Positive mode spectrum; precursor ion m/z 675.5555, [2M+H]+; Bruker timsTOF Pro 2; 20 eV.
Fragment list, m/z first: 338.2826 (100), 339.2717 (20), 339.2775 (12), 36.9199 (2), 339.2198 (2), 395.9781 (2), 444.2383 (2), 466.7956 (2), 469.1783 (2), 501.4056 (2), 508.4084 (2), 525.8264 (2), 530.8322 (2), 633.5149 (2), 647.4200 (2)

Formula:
C19H35N3O2
